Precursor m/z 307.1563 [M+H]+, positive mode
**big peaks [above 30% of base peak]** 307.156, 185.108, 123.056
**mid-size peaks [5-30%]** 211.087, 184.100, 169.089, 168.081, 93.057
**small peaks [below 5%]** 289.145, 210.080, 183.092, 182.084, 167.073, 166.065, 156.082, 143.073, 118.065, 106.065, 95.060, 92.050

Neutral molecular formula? C18H18N4O. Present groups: amide; benzene ring; pyridine; pyrazole. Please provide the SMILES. Cc1[nH]nc(C(=O)Nc2ccc(Cc3ccncc3)cc2)c1C. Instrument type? Bruker timsTOF Pro 2. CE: stepped 20/40/60 eV. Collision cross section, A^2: 189.4.
